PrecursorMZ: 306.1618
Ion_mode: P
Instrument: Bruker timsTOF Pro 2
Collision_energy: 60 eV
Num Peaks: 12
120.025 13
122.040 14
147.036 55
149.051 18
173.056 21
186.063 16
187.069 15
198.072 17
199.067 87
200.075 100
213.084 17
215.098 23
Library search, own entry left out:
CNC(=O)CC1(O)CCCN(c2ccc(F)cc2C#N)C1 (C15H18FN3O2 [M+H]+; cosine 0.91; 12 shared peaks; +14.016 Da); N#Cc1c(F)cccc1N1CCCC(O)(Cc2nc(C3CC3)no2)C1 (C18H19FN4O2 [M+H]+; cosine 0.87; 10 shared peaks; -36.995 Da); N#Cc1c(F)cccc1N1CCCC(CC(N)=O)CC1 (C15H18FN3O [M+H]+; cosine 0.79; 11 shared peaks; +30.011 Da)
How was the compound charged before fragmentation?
[M+H]+
What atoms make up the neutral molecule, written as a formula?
C16H20FN3O2
Fragment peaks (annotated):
215.098 C13H12FN2+, 213.084 C13H10FN2+, 200.075 C12H9FN2+, 199.067 C12H8FN2+, 198.072 C13H9FN+, 187.069 C11H8FN2+, 149.051 C8H6FN2+, 147.036 C8H4FN2+
Proposed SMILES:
CN(C)C(=O)CC1(O)CCCN(c2ccc(F)cc2C#N)C1
